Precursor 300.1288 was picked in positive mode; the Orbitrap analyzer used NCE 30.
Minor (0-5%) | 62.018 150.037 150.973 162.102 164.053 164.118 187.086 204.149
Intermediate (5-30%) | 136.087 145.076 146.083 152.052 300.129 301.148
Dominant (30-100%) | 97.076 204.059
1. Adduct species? [M+H-H2O]+
2. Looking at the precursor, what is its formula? C15H18N5S+
3. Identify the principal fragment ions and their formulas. 204.059 C10H10N3S+; 152.052 C8H10NS+; 136.087 C7H10N3+; 97.076 C5H9N2+
4. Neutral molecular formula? C15H19N5OS
5. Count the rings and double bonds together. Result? 9
6. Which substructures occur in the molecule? amide, aniline nitrogen, benzene ring, pyrazole
7. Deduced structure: Cc1cccc(NC(=S)NNC(=O)Cn2nc(C)cc2C)c1
